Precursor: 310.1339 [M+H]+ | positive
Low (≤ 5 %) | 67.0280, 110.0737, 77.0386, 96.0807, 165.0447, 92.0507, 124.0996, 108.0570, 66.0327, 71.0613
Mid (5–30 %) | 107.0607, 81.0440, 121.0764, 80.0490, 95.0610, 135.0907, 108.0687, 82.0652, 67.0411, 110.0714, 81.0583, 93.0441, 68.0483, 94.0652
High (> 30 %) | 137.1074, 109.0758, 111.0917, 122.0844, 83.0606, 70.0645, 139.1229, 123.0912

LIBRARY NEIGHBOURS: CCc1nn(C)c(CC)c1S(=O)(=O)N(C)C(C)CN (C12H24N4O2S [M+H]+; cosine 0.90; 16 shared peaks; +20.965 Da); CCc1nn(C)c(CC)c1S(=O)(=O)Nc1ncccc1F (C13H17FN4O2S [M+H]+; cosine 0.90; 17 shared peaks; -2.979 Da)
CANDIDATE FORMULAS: C13H19N5O2S (+2.2 ppm), C8H20ClN9S (+5.0 ppm), C20H20ClN (-5.8 ppm), C10H23N5O2S2 (-8.7 ppm), C13H16FN5O3 (+9.4 ppm); 33 CHNOPSFCl formulas within 10 ppm
FORMULA: C13H19N5O2S
FRAGMENTS: 139.1229 C8H15N2+, 137.1074 C8H13N2+, 122.0844 C7H10N2+, 111.0917 C6H11N2+, 109.0758 C6H9N2+
GROUPS: sulfonamide; pyrazole; pyrimidine
SMILES: n1(C)nc(CC)c(S(=O)(=O)Nc2nccc(C)n2)c1CC
INSTRUMENT: Bruker timsTOF Pro 2
COLLISION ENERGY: 60 eV
CCS: 170.6
